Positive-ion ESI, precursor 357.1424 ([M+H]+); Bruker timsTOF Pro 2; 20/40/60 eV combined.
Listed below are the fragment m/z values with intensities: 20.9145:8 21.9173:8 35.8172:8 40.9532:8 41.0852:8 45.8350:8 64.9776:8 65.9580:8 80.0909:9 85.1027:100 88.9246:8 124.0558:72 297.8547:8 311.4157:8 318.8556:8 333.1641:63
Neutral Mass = 356.1348
Precursor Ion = C17H20F3N2O3+
Fragments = 124.0558 C7H7FN+
Formula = C17H19F3N2O3
Rdbe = 8
Groups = amide; lactam; alcohol; benzene ring; piperidine; aryl fluoride
Smiles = O=C(C1CC(=O)N(c2ccccc2F)C1)N1CCC(O)(C(F)F)CC1
Name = 4-[4-(difluoromethyl)-4-hydroxypiperidine-1-carbonyl]-1-(2-fluorophenyl)pyrrolidin-2-one
